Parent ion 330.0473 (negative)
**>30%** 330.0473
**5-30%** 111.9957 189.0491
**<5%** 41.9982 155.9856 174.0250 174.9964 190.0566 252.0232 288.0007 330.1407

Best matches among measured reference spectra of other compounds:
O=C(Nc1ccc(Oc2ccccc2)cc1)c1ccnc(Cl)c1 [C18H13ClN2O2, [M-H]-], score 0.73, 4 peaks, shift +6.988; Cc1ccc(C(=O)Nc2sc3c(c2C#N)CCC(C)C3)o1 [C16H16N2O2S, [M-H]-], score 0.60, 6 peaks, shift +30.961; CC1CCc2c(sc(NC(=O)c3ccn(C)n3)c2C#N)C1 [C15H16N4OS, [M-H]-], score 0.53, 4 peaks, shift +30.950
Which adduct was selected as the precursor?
[M-H]-
MolecularFormula:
C16H14ClN3OS
Can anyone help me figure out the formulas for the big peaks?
189.0491 C10H9N2S-; 111.9957 C5H3ClN-
What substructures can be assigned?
amide, nitrile, pyridine, thiophene, aryl chloride
Connectivity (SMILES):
CC1CCc2c(sc(NC(=O)c3cccnc3Cl)c2C#N)C1
Instrument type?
Orbitrap ID-X
Collision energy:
stepped or merged NCE 20/45/60
